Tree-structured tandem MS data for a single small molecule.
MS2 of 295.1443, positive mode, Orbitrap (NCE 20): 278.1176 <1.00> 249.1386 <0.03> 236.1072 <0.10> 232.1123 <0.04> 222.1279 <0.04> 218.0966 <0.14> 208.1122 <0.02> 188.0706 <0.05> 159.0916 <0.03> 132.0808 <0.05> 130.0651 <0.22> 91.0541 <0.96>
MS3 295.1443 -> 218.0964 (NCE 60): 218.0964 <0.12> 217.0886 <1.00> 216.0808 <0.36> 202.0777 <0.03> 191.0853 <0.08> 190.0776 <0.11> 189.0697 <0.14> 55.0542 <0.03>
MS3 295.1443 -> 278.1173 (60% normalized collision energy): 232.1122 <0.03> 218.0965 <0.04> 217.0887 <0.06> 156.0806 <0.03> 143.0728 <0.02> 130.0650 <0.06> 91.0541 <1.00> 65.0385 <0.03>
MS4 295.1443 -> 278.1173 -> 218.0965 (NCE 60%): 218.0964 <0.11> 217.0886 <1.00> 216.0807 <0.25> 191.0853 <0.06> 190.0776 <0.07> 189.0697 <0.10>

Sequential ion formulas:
C18H19N2O2+ -(H3N)-> C18H16NO2+ -(C2H4O2)-> C16H12N+
adduct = [M+H]+
formula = C18H18N2O2
smiles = NC(Cc1c[nH]c2ccccc12)C(=O)OCc1ccccc1
name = L-Tryptophan benzyl ester
